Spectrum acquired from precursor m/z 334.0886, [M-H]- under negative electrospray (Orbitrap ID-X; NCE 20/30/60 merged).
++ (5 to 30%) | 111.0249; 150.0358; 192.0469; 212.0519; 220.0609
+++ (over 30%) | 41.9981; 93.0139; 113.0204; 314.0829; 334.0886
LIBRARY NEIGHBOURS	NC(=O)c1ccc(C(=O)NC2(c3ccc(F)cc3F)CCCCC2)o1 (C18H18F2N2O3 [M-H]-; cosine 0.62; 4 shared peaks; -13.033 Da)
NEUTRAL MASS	335.0969
CANDIDATE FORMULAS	C16H13N7S (+1.7 ppm), C9H23Cl2N5O2S (+2.8 ppm), C17H15F2NO4 (-3.1 ppm), C12H21N3O4S2 (-4.4 ppm); 39 CHNOPSFCl formulas within 5 ppm
FORMULA	C17H15F2NO4
PRECURSOR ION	C17H14F2NO4-
FRAGMENTS	314.0829 C17H13FNO4-, 220.0609 C11H10NO4-, 192.0469 C10H7FNO2-, 150.0358 C8H5FNO-, 113.0204 C6H3F2-, 93.0139 C6H2F-, 41.9981 CNO-
NEUTRAL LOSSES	FH (hydrogen fluoride) to 314.0829
RDBE	10
GROUPS	amide, alcohol, benzene ring, aryl fluoride
SMILES	CC(O)(CNC(=O)c1ccc(F)cc1F)c1ccc2c(c1)OCO2
